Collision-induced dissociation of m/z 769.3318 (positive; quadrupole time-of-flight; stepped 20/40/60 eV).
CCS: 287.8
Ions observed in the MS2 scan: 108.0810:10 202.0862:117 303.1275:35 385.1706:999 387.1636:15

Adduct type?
[2M+H]+
How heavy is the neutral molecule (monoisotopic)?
384.1620
What's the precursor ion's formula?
C40H49N8O4S2+
Fragmentation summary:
303.1275 C15H19N4OS+, 202.0862 C12H12NO2+
The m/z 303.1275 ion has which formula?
C15H19N4OS+
Give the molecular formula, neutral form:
C20H24N4O2S
Note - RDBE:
11
Key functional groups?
amide, secondary amine, benzene ring, piperidine, thiazole
Compound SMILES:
CC1CC1C(=O)Nc1cccc(C(=O)Nc2ncc(C3CCNCC3)s2)c1
